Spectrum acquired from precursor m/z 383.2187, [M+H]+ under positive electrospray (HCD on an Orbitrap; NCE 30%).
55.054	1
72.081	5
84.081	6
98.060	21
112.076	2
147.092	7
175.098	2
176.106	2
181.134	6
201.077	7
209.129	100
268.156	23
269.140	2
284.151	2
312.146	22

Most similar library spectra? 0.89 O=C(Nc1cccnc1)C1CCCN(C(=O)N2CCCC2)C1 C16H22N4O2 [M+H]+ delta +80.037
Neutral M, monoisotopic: 382.2117
Formula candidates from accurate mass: C12H27F5N6O2 (-0.4 ppm), C20H26N6O2 (-0.8 ppm), C12H30N8O4S (+0.9 ppm), C13H31FN8S2 (+4.5 ppm); 32 CHNOPSFCl formulas within 5 ppm
Which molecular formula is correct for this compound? C20H26N6O2
Functional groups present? amide; urea; pyridine; piperidine; pyrrolidine; pyrazole
Tentative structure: O=C(Nc1cnn(Cc2ccncc2)c1)C1CCCN(C(=O)N2CCCC2)C1
